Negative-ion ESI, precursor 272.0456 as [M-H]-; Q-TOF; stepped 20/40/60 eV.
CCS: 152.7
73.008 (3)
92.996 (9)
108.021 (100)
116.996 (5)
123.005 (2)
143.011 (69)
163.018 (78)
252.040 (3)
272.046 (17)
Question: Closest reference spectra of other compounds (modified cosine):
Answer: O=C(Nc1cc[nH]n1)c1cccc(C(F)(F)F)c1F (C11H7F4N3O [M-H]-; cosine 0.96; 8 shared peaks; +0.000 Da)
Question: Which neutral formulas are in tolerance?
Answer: C11H8ClN7 (-0.3 ppm), C11H7F4N3O (+1.3 ppm), C8H14ClF2N3OS (+5.3 ppm), C14H12NO3P (-9.5 ppm); 34 CHNOPSFCl formulas within 10 ppm
Question: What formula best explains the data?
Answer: C11H7F4N3O
Question: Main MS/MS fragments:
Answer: 252.040 C11H5F3N3O-, 163.018 C7H3F4-, 143.011 C7H2F3-, 108.021 C4H2N3O-
Question: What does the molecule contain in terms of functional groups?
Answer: amide; benzene ring; pyrazole; trifluoromethyl; aryl fluoride
Question: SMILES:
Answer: O=C(Nc1cn[nH]c1)c1cccc(C(F)(F)F)c1F
